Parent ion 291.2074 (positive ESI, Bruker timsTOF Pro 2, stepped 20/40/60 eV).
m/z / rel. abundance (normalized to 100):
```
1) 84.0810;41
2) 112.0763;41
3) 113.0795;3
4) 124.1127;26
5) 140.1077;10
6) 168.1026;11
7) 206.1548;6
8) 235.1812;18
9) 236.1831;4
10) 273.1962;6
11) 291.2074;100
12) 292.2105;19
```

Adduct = [M+H]+
Formula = C17H26N2O2
Smiles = CCC(=O)N1CCCC(C(=O)N2CC3CC=CCC3C2)C1
